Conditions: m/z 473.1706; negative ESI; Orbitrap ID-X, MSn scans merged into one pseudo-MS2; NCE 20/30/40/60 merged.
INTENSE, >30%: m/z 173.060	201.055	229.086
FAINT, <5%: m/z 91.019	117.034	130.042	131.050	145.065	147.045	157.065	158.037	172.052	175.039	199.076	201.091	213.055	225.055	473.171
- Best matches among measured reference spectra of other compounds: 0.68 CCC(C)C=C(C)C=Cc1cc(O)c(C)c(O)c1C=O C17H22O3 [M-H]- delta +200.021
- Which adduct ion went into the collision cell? [M-H]-
- Candidate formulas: C22H26F4N2O5 (+0.2 ppm), C15H26F4N8O3S (-1.3 ppm), C27H26N2O6 (-2.6 ppm); 140 CHNOPSFCl formulas within 5 ppm
- Which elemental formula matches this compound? C27H26N2O6
- Looking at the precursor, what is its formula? C27H25N2O6-
- Molecule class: Organic acids and derivatives / Carboxylic acids and derivatives
- Can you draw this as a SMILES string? Cc1cc(OCC(=O)NC(Cc2c[nH]c3ccccc23)C(=O)O)c2c3c(c(=O)oc2c1)CCCC3
- Molecule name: EiM07-17269
